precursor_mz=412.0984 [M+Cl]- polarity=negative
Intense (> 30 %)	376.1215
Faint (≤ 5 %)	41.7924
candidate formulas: C12H18ClF2N9O (-0.2 ppm), C20H16FN5O2 (+0.5 ppm), C13H26Cl2FN3O4 (+1.5 ppm); 54 CHNOPSFCl formulas within 5 ppm
formula: C20H16FN5O2
precursor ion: C20H16ClFN5O2-
fragments: 376.1215 C20H15FN5O2-
neutral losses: ClH (hydrogen chloride) to 376.1215
smiles: O=C(CCn1ccnn1)Nc1ccc(Oc2ccc(F)cc2)c2ccncc12
instrument: Orbitrap ID-X
collision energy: NCE 15
